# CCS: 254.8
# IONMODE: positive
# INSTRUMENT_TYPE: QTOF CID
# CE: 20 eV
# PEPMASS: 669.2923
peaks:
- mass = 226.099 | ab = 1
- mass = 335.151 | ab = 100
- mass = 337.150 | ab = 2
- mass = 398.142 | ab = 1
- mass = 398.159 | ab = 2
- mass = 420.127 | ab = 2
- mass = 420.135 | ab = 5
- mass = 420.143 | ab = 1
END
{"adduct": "[2M+H]+", "formula": "C19H18N4O2", "smiles": "c1(C)noc(C)c1CNc1nnc(Cc2ccc3ccccc3c2)o1"}
